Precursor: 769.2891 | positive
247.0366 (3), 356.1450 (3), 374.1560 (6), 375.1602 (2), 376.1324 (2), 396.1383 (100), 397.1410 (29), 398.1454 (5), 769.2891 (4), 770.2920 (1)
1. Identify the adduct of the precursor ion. [2M+Na]+
2. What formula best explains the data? C21H21F2NO3
3. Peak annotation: 247.0366 C14H8NaO3+
4. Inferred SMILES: O=C(c1ccccc1-c1ccccc1C(=O)O)N(C)C1CCC(F)(F)CC1
5. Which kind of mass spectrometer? Bruker timsTOF Pro 2
6. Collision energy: 20/40/60 eV combined
7. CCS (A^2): 267.1
